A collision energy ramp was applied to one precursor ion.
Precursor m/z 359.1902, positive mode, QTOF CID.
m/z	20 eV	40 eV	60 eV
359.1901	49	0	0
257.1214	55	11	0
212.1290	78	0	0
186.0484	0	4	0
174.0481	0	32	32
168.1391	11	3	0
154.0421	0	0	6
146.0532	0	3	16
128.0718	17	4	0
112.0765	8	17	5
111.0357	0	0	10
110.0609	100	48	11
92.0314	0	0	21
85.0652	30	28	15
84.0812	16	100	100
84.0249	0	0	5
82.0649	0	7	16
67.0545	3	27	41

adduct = [M+H]+
formula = C16H24F2N4O3
smiles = O=C(Nc1cnn(CC(F)F)c1)N1CCC(OCC2CCCO2)CC1
